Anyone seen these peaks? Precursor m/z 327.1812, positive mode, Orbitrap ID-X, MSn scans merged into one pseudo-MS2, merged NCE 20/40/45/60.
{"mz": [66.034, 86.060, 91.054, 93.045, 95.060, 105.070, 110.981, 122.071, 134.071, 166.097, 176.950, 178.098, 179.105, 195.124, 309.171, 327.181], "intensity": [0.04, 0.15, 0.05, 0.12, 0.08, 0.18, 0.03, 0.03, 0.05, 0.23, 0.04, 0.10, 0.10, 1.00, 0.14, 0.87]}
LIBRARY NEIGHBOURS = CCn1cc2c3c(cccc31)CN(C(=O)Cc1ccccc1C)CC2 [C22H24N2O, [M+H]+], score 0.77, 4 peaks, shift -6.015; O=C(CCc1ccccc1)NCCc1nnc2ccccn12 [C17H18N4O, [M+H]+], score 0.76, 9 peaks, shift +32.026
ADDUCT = [M+H]+
FORMULA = C18H22N4O2
DIAGNOSTIC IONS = 91.054 = benzyl/tropylium
SMILES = O=C(CCc1ccccc1)NCc1nccc(N2CCOCC2)n1
